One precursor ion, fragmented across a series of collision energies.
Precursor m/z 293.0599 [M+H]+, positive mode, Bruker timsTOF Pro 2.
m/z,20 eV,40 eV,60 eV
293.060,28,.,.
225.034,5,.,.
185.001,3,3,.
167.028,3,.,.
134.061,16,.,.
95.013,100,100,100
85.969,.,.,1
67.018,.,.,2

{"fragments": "134.061 C8H8NO+, 95.013 C5H3O2+", "formula": "C13H12N2O4S", "smiles": "COC(=O)c1cnc(N(C(=O)c2ccco2)C2CC2)s1"}
